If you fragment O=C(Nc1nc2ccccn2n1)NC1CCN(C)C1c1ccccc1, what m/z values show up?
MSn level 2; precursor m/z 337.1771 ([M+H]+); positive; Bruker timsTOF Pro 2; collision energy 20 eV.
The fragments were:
#m/z RA annotation
134.0971 0.03 C9H12N+
135.0677 0.09 C6H7N4+
160.1132 0.08 C11H14N+
161.0466 1.00 C7H5N4O+
177.1394 0.88 C11H17N2+
203.1188 0.07 C12H15N2O+
337.1779 0.91 C18H21N6O+
